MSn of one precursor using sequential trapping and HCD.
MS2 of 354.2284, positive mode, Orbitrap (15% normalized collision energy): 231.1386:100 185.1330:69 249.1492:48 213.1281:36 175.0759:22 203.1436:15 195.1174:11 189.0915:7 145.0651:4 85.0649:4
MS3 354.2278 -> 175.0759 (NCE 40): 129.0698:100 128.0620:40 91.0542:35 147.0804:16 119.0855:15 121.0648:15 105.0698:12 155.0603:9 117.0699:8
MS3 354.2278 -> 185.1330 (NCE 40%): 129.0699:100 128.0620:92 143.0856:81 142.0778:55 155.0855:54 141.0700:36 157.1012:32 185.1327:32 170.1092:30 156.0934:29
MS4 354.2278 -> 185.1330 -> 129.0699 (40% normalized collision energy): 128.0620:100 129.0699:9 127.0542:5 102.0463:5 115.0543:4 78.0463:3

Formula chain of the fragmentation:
C19H32NO5+ -(C8H21NO3)-> C11H11O2+
C19H32NO5+ -(C5H15NO5)-> C14H17+ -(C4H8)-> C10H9+
Adduct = [M+NH4]+
Formula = C19H28O5
Np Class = Terpenoids > Sesquiterpenoids
Smiles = C=C1C(=O)OC2CC(C)=C(C(C)CCCO)C(OC(=O)C(C)C)C12
Name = 6-O-Isobutyrylbritannilactone
